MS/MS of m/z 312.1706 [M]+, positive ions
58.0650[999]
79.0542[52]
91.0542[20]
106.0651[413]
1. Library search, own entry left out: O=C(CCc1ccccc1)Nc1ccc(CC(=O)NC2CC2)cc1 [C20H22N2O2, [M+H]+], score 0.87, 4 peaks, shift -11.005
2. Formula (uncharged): C18H22N3O2+
3. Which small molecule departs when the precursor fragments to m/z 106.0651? C11H14N2O2
4. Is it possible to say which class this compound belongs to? Amino acids, peptides, and analogues
5. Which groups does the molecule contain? amide, quaternary ammonium, benzene ring
6. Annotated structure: C[N+](C)(CC(=O)Nc1ccccc1)CC(=O)Nc1ccccc1
7. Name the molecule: Carcainium
8. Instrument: Orbitrap ID-X
9. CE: 60% (normalized)
